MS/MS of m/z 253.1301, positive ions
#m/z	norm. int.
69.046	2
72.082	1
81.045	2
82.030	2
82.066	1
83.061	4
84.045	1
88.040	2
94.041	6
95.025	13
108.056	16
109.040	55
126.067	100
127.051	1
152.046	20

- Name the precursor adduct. [M+H]+
- Which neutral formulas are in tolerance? C11H16N4O3 (+2.3 ppm), C11H24O2S2 (+4.2 ppm), C6H17ClN8O (+5.7 ppm), C9H13FN8 (-7.5 ppm); 11 CHNOPSFCl formulas within 10 ppm
- Which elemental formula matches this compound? C11H16N4O3
- Assign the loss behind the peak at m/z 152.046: C5H11NO
- Assigned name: 3-cyclopropyl-3-(2-hydroxyethyl)-1-(2-methoxypyrimidin-4-yl)urea
- Molecular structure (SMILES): C(=O)(Nc1ccnc(OC)n1)N(CCO)C1CC1
- Instrument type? Bruker timsTOF Pro 2
- Collision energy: 40 eV
- CCS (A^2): 156.4
